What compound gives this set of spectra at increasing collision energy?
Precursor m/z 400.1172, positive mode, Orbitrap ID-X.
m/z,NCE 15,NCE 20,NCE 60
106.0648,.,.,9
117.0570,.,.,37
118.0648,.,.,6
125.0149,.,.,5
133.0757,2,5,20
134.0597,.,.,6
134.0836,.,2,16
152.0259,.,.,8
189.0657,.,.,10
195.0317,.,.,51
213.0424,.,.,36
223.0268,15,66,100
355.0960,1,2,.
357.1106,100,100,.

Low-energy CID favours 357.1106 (C18H18ClN4O2+), whereas high-energy CID favours 223.0268 (C10H8ClN2O2+).
{"adduct": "[M+H]+", "formula": "C19H18ClN5O3", "smiles": "NC(=O)N1CCc2cc(NC(=O)c3cc(N4CCNC4=O)ccc3Cl)ccc21"}
